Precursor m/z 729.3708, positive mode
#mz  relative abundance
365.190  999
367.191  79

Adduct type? [2M+H]+
Formula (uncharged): C19H28N2O3S
Which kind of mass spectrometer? Bruker timsTOF Pro 2
CE: 20 eV
CCS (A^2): 264.8
